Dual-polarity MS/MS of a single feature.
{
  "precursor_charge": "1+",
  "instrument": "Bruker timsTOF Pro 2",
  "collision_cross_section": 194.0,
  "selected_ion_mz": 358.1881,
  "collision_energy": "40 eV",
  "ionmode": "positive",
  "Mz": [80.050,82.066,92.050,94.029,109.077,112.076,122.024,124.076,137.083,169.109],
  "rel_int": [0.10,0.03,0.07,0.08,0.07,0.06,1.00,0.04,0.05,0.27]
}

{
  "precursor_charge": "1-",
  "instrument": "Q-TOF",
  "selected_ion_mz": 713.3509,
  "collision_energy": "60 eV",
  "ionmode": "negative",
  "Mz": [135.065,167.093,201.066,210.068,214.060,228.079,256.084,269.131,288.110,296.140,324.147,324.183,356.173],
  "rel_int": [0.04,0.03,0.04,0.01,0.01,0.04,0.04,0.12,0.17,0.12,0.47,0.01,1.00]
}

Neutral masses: 357.1808 from 358.1881 as [M+H]+, 357.1791 from 713.3509 as [2M-H]-.
Which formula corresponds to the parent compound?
C18H23N5O3
Which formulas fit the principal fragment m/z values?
from the [M+H]+ precursor, 169.109 C7H13N4O+; 122.024 C6H4NO2+; 94.029 C5H4NO+; 92.050 C6H6N+; 80.050 C5H6N+
What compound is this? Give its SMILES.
COC1CN(C(=O)c2ccc(OC3CCCC3)nc2)CC1c1c[nH]nn1
